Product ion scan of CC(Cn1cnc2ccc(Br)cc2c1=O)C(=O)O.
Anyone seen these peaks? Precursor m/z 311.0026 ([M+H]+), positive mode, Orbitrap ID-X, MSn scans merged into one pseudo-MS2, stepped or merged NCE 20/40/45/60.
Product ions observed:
strong (>30%): 224.966 [C8H6BrN2O+] 311.003 [C12H12BrN2O3+]
medium (5-30%): 91.042 118.052 [C7H6N2+] 146.047 [C8H6N2O+] 169.960 181.960 207.939 [C8H3BrNO+]
